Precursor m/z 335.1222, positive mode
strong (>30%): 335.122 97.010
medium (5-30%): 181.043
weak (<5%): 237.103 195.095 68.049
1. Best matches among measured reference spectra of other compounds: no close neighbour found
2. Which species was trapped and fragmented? [M+H]+
3. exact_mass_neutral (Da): 334.1151
4. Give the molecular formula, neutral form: C17H19FN2O2S
5. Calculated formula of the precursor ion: C17H20FN2O2S+
6. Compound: 2-(4-fluorophenoxy)-N-{1-[(thiophen-3-yl)methyl]pyrrolidin-3-yl}acetamide
7. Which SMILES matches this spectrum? O=C(COc1ccc(F)cc1)NC1CCN(Cc2ccsc2)C1
8. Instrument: Orbitrap ID-X
9. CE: 20% (normalized)
